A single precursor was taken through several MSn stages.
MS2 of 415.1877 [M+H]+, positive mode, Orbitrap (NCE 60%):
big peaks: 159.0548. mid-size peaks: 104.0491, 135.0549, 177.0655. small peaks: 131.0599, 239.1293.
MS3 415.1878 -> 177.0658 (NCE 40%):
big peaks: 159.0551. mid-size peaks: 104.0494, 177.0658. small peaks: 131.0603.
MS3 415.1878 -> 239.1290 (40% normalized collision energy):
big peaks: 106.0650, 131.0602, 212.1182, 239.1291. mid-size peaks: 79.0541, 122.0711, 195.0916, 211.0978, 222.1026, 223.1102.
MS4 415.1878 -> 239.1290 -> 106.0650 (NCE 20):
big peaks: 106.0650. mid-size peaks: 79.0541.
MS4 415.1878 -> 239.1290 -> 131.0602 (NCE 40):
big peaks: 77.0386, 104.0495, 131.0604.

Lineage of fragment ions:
C23H23N6O2+ -(C14H14N4)-> C9H9N2O2+
C23H23N6O2+ -(C9H8N2O2)-> C14H15N4+ -(C7H7N3)-> C7H8N+
C23H23N6O2+ -(C9H8N2O2)-> C14H15N4+ -(C6H8N2)-> C8H7N2+
{"formula": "C23H22N6O2", "smiles": "Cc1cc(NC(=O)c2nn(C)c3ccccc23)ccc1NC(=O)c1cnn2c1CCC2"}
